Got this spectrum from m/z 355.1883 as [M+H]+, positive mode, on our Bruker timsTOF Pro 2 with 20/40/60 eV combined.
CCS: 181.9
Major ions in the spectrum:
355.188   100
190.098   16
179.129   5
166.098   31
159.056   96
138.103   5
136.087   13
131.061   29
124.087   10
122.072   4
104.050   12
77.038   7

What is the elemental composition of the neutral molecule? C18H22N6O2. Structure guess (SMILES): Cc1ccn2cc(C(=O)N(C)CC3OCCC3c3nc(C)n[nH]3)nc2c1.
